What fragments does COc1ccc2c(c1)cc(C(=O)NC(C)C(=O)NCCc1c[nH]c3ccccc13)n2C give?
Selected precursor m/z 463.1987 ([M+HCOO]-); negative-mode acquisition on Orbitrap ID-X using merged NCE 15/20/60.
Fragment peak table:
{"productMz": [41.998,44.998,61.988,85.040,113.035,144.044,147.031,159.092,160.076,417.191],
 "i": [10,3,2,4,100,4,2,5,7,59],
 "label": ["CNO-","","","","","","","","","C24H25N4O3-"]}
